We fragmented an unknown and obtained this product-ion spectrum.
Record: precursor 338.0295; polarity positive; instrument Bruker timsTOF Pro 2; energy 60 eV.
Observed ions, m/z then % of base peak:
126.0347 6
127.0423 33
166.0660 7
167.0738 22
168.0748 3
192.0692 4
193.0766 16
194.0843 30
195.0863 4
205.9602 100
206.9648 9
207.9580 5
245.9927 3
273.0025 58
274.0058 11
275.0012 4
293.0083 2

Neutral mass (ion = [M+H]+): 338.0295 - 1.0073 = 337.0222 Da.
Allowing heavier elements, C14H13BrFN3O fits at -1.1 ppm (RDBE 9).
Product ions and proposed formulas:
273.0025 C13H10BrN2+, loss of CH4FNO
205.9602 C9H5BrN+, loss of C5H9FN2O
194.0843 C13H10N2+, loss of CH4BrFNO
We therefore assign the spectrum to NC(=O)C1CC(F)CN1c1ccc2cccc(Br)c2n1, a compound of formula C14H13BrFN3O.
